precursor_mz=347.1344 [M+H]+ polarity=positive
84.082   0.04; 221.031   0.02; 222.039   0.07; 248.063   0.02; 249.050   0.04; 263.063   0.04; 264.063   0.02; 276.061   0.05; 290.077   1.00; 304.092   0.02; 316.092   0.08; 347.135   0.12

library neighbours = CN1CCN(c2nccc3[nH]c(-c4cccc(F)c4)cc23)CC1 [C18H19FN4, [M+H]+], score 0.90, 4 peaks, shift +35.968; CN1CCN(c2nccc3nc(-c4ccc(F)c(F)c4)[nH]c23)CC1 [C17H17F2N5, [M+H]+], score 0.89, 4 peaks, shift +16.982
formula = C17H19FN4OS
smiles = CN1CCN(c2nc(-c3cc4c(cc3F)NC(=O)CC4)cs2)CC1
instrument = Bruker timsTOF Pro 2
collision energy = 40 eV
ccs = 183.6
